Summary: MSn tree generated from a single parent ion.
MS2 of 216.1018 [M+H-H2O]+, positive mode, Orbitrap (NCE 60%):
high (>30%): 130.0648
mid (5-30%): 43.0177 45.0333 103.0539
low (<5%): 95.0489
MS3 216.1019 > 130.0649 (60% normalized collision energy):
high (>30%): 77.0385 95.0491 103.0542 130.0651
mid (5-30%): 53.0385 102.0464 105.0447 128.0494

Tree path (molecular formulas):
C13H14NO2+ -(C4H6O2)-> C9H8N+
formula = C13H15NO3
smiles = O=C(O)C1CCCN(C(=O)c2ccccc2)C1
name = 1-Benzoylpiperidine-3-carboxylic acid
